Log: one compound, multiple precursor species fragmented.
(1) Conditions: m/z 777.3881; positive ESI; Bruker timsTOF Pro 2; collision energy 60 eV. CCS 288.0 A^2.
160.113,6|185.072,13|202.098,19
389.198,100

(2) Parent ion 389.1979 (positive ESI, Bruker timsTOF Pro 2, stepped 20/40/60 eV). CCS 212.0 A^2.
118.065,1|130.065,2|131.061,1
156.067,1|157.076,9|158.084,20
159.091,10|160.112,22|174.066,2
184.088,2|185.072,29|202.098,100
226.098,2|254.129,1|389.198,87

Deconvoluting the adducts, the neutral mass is 388.1904 from 777.3881 as [2M+H]+, 388.1906 from 389.1979 as [M+H]+.
Molecular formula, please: C23H24N4O2
Fragment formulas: from the [2M+H]+ precursor, 389.198 C23H25N4O2+, 202.098 C11H12N3O+, 185.072 C11H9N2O+, 160.113 C11H14N+
Write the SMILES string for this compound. Cc1ccc(N2CCCC(NC(=O)c3ccc4nc5n(c4c3)CCC5)C2=O)cc1
